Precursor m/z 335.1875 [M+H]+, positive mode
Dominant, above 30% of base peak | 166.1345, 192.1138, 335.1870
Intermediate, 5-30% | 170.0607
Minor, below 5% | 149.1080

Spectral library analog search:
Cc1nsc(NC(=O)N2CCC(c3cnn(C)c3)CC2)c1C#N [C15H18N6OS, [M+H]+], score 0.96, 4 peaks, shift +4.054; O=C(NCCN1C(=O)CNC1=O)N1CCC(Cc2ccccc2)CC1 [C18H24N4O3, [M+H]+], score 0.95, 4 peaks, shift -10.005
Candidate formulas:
C8H25F2N8O2P (-1.2 ppm), C20H22N4O (+2.6 ppm), C10H23FN10S (-2.9 ppm), C19H27ClN2O (-2.9 ppm), C12H23F5N4O (+3.1 ppm); 31 CHNOPSFCl formulas within 10 ppm
Determine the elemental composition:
C20H22N4O
In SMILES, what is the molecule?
O=C(c1ccc(-c2ccccc2)[nH]1)N1CCC(Cc2ncc[nH]2)CC1
MS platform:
Bruker timsTOF Pro 2
CE:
20 eV
Collision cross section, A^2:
185.6
